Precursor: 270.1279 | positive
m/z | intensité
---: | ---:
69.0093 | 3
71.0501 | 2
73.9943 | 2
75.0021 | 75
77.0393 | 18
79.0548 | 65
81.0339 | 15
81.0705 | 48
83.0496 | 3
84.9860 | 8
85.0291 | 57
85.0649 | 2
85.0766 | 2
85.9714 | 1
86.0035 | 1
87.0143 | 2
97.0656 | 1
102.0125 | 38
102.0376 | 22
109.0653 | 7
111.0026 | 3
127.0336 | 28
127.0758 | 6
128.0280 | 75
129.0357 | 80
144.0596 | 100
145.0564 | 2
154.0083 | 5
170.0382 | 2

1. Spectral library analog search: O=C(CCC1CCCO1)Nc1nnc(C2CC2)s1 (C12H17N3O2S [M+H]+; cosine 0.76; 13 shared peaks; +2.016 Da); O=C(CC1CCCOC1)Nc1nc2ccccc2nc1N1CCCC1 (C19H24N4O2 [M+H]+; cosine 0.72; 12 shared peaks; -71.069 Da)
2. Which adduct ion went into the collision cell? [M+H]+
3. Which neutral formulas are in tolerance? C12H19N3O2S (+3.1 ppm), C14H17F2NO2 (-7.8 ppm), C9H23N3O2S2 (-9.5 ppm); 19 CHNOPSFCl formulas within 10 ppm
4. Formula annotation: C12H19N3O2S
5. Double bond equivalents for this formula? 5
6. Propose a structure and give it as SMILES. CC(C)c1nnc(NC(=O)CCC2CCCO2)s1
7. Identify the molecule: 3-(oxolan-2-yl)-N-[5-(propan-2-yl)-1,3,4-thiadiazol-2-yl]propanamide
8. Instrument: Bruker timsTOF Pro 2
9. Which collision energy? 60 eV
10. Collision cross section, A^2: 160.9
